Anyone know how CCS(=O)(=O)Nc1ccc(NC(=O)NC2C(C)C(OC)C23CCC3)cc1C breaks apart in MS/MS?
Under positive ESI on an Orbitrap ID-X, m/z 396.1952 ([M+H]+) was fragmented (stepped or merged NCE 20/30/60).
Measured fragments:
big peaks (>30%): m/z 124.1117; 79.0541; 107.0853; 91.0543; 121.0760; 396.1954
mid-size peaks (5-30%): m/z 156.1381; 67.0541; 105.0700; 149.0597; 139.1114; 82.0651; 95.0494; 96.0809; 109.0650; 81.0698; 84.0805; 109.1008; 164.0815; 65.0388
